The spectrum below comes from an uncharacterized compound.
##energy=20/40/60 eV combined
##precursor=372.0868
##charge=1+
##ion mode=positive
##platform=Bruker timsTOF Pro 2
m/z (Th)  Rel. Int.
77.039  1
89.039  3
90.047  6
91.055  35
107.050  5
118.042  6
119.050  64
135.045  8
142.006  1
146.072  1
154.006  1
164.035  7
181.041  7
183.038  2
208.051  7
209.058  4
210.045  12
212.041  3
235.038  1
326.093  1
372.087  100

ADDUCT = [M+H]+
FORMULA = C17H14ClN5O3
SMILES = Cc1nc(-c2ccc(NC(=O)c3cc([N+](=O)[O-])ccc3C)cc2Cl)n[nH]1
